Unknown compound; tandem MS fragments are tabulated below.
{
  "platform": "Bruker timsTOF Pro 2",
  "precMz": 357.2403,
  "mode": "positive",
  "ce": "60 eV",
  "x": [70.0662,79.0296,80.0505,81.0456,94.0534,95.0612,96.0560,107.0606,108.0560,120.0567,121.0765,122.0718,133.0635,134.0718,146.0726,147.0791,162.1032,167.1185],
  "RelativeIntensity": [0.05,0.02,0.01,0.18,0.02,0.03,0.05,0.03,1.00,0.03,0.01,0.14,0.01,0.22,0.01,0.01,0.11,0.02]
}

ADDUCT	[M+H]+
FORMULA	C19H28N6O
SMILES	Cn1nccc1C1OCCCC1CNC1CCN(c2cccnn2)CC1
